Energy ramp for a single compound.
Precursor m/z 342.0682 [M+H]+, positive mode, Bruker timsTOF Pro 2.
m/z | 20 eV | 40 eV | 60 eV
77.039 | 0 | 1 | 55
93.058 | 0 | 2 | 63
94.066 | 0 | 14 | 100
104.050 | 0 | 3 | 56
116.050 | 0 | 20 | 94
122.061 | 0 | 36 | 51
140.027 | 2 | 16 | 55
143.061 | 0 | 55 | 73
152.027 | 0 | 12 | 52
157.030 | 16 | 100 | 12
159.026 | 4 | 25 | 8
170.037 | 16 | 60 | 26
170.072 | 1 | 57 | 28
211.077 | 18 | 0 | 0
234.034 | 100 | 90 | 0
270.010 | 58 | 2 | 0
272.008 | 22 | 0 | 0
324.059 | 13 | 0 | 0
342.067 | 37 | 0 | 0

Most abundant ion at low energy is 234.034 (C10H8N3O2S+); at high energy it is 94.066 (C6H8N+).
FRAGMENTS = 324.059 C14H15ClN3O2S+; 270.010 C10H9ClN3O2S+; 234.034 C10H8N3O2S+; 140.027 C7H7ClN+; 122.061 C7H8NO+; 104.050 C7H6N+; 94.066 C6H8N+; 93.058 C6H7N+
FORMULA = C14H16ClN3O3S
SMILES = O=S(=O)(Nc1cccc(CO)c1Cl)c1ccnn1C1CCC1
